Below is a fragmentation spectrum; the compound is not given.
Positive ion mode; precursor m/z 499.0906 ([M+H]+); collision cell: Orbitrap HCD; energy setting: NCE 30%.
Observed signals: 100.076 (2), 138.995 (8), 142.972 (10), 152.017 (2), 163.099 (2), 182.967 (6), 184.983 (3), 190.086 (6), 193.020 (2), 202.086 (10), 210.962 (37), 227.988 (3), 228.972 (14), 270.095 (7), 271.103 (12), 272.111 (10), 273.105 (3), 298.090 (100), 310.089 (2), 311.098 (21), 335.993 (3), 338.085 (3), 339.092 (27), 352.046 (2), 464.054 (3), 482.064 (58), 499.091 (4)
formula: C25H23ClN2O3S2
smiles: O=C1CC(c2ccc(N3CCOCC3)cc2)(c2ccsc2)NC(=O)C1Sc1ccccc1Cl
